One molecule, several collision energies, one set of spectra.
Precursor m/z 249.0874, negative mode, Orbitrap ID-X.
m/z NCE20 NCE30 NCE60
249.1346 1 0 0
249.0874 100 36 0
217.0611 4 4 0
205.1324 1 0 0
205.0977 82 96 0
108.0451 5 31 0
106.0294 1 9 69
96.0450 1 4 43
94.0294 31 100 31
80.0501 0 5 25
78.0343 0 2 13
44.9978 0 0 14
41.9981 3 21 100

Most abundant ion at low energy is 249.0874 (C12H13N2O4-); at high energy it is 41.9981 (CNO-).
Question: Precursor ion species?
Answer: [M-H]-
Question: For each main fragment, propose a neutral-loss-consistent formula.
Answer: 205.0977 C11H13N2O2-, 108.0451 C6H6NO-, 106.0294 C6H4NO-, 96.0450 C5H6NO-, 94.0294 C5H4NO-, 80.0501 C5H6N-, 78.0343 C5H4N-, 44.9978 CHO2-
Question: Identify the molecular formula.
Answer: C12H14N2O4
Question: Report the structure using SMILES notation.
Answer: C(=O)(O)C1CCN(C(=O)c2cccnc2OC)C1
